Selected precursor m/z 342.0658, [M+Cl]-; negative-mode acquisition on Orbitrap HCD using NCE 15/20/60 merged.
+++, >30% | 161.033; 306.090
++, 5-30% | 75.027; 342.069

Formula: C12H16F3N3OS
Neutral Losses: ClH (hydrogen chloride) to 306.090
Rdbe: 5
Smiles: N(C(=O)NCCSC(C)C)c1cc(C(F)(F)F)ccn1
